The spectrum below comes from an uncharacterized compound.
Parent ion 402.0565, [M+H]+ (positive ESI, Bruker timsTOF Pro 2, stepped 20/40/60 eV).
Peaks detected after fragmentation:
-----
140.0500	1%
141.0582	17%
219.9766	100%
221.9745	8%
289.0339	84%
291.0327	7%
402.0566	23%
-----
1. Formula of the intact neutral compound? C17H16BrN5O2
2. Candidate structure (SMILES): NC(=O)c1noc(C2CCCN2Cc2cc(Br)cc3cccnc23)n1
